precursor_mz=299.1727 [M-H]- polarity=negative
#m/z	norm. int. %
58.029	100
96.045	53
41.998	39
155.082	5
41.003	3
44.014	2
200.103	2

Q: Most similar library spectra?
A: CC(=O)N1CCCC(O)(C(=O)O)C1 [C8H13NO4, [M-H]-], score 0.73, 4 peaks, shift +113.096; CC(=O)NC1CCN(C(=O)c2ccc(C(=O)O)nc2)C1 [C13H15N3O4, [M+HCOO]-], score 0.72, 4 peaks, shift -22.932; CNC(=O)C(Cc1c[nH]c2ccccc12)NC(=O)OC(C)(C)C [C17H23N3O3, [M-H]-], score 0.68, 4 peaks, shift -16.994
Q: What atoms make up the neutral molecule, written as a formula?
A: C13H24N4O4
Q: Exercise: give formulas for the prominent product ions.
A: 155.082 C7H11N2O2-, 96.045 C5H6NO-, 58.029 C2H4NO-, 41.998 CNO-
Q: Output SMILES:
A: CCCCNC(=O)NC(=O)CN1CCCC(O)(C(N)=O)C1
Q: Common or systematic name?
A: 1-{2-[(butylcarbamoyl)amino]-2-oxoethyl}-3-hydroxypiperidine-3-carboxamide
Q: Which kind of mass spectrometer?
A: Orbitrap ID-X
Q: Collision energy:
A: NCE 60
